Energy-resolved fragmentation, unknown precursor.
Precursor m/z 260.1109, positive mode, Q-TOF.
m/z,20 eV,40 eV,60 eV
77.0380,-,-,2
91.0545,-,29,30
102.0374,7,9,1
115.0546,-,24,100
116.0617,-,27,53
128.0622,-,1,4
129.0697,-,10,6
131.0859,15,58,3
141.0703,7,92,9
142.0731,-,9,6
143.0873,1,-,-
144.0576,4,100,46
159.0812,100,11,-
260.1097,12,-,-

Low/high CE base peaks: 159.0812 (C11H11O+) / 115.0546 (C9H7+).
What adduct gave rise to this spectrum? [M+H-H2O]+. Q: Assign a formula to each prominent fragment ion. 159.0812 C11H11O+; 144.0576 C10H8O+; 141.0703 C11H9+; 131.0859 C10H11+; 116.0617 C9H8+; 115.0546 C9H7+; 91.0545 C7H7+. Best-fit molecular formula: C15H19NO2S. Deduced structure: O=S1CCC(NC(=O)C2CC2c2ccccc2C)C1.
